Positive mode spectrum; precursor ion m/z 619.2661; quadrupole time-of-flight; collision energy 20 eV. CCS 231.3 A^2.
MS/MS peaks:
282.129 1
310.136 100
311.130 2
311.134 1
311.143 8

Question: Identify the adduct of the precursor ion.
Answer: [2M+H]+
Question: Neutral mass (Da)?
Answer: 309.1289
Question: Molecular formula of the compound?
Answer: C15H17F2N3O2
Question: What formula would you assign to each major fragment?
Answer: 310.136 C15H18F2N3O2+
